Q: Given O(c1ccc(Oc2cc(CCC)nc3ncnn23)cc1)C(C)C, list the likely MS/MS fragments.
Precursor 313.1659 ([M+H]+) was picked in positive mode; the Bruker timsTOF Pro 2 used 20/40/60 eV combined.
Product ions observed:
mz,intensity,formula
137.082,13,C6H9N4+
162.090,5,
179.093,9,C8H11N4O+
187.062,10,
229.109,11,C12H13N4O+
242.080,12,C12H10N4O2+
271.120,53,C14H15N4O2+
313.167,100,C17H21N4O2+
Ion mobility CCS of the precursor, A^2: 183.6
